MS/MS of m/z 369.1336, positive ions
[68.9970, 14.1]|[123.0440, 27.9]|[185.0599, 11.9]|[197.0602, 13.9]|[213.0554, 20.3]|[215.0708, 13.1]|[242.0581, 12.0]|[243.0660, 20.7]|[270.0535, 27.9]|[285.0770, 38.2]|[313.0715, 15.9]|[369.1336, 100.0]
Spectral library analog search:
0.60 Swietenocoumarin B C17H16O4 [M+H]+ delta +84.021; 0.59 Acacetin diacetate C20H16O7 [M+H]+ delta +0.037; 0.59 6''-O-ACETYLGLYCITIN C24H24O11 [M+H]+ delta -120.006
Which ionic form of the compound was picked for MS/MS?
[M+H]+
Write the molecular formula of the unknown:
C21H20O6
Formula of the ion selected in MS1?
C21H21O6+
Q: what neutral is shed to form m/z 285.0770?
C5H8O
Biosynthetic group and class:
Shikimates and Phenylpropanoids / Coumarins / Simple coumarins
What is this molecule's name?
Glycycoumarin
SMILES:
COc1c(CC=C(C)C)c(O)cc2oc(=O)c(-c3ccc(O)cc3O)cc12
Usual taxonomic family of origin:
Fabaceae
Instrument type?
Orbitrap ID-X
CE:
merged NCE 20/45/60
